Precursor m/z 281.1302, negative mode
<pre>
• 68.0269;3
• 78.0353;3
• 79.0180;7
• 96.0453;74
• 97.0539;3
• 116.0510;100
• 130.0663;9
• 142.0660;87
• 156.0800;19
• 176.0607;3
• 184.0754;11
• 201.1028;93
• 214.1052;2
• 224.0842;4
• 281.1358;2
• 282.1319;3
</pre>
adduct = [M-H]-
candidate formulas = C11H24Cl2N4 (-1.2 ppm), C17H18N2O2 (+2.3 ppm), C9H22N4O4S (+4.6 ppm), C13H24ClFO3 (-8.2 ppm); 22 CHNOPSFCl formulas within 10 ppm
formula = C17H18N2O2
precursor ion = C17H17N2O2-
fragments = 201.1028 C12H13N2O-, 184.0754 C12H10NO-, 156.0800 C11H10N-, 142.0660 C10H8N-, 130.0663 C9H8N-, 116.0510 C8H6N-, 96.0453 C5H6NO-, 79.0180 C5H3O-
name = N-[(furan-2-yl)methyl]-4-(1H-indol-3-yl)butanamide
smiles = O=C(CCCc1c[nH]c2ccccc12)NCc1ccco1
instrument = Bruker timsTOF Pro 2
collision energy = 40 eV
ccs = 163.8
